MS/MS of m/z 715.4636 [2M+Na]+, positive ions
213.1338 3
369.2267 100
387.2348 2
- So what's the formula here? C19H30N4O2
- Proposed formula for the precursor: C38H60N8NaO4+
- Exercise: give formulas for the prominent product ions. 369.2267 C19H30N4NaO2+
- Substructures: tertiary amine, aniline nitrogen, urea, benzene ring, piperidine, morpholine
- In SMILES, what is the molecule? CN1CCOC(CNC(=O)N2CCC(N(C)c3ccccc3)CC2)C1
- Instrument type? Bruker timsTOF Pro 2
- Which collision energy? 20 eV
- Collision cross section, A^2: 274.4
